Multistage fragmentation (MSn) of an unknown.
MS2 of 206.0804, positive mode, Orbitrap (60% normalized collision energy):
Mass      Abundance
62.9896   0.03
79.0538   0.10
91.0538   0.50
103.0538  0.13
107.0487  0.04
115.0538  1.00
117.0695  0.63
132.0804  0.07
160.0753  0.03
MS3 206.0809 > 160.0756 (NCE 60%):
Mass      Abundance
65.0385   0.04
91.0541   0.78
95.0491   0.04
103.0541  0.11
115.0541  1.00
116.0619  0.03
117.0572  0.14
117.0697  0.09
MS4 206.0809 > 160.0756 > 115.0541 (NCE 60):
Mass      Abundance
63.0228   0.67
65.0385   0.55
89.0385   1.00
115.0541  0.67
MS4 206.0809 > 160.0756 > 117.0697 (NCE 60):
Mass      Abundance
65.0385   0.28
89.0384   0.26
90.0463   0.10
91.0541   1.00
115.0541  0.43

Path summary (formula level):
C11H12NO3+ -(CH2O2)-> C10H10NO+ -(CH3NO)-> C9H7+
C11H12NO3+ -(CH2O2)-> C10H10NO+ -(CHNO)-> C9H9+
1. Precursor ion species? [M+H]+
2. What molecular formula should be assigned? C11H11NO3
3. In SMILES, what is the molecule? O=C1CC(C(=O)O)(c2ccccc2)CN1
